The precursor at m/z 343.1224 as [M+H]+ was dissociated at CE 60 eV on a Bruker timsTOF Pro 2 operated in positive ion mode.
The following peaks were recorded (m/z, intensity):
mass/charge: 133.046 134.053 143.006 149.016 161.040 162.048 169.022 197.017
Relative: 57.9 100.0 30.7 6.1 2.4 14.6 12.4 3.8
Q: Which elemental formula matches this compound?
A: C16H20ClFN2O3
Q: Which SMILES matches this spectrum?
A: Clc1cccc(F)c1C1CC1C(=O)N(CCN(C)C)CC(=O)O
